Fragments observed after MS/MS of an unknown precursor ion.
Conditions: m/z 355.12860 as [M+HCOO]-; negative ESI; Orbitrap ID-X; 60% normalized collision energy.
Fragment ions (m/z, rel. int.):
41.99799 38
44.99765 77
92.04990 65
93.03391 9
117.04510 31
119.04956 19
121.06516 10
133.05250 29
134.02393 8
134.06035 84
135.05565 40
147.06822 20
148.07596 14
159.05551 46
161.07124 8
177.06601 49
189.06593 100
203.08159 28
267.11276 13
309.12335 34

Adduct [M+HCOO]- -> M = 355.12860 - 44.9982 = 310.1304 Da
Within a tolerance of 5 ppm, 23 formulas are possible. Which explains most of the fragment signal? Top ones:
C11H15FN8O2 +0.6 ppm, 95%
C16H20F2N2S -3.6 ppm, 98%
C18H18N2O3 -4.3 ppm, 100%
We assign C18H18N2O3, which fits the MS/MS peaks best (-4.3 ppm; RDBE = 11).
Product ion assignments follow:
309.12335 C18H17N2O3-, loss of formic acid from the adduct (CH2O2)
189.06593 C10H9N2O2-, loss of C9H10O3
177.06601 C9H9N2O2-, loss of C10H10O3
159.05551 C9H7N2O-, loss of C10H12O4
135.05565 C7H7N2O-, loss of C12H12O4
134.06035 C8H8NO-, loss of C11H11NO4
117.04510 C7H5N2-, loss of C12H14O5
92.04990 C6H6N-, loss of C13H13NO5
41.99799 CNO-, loss of C18H19NO4; cyanate
Which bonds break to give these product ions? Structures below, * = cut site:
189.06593 *CNC(=O)c1ccc(NC(C)=O)cc1
177.06601 *NC(=O)c1ccc(NC(C)=O)cc1
135.05565 *NC(=O)c1ccc(N*)cc1
134.06035 *c1ccc(NC(C)=O)cc1
Result: N-[(2,3-dihydro-1-benzofuran-3-yl)methyl]-4-acetamidobenzamide | C18H18N2O3 | CC(=O)Nc1ccc(C(=O)NCC2COc3ccccc32)cc1
